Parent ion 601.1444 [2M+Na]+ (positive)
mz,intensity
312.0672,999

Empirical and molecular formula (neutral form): C15H15NO3S. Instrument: Bruker timsTOF Pro 2. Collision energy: 20 eV. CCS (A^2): 273.1.
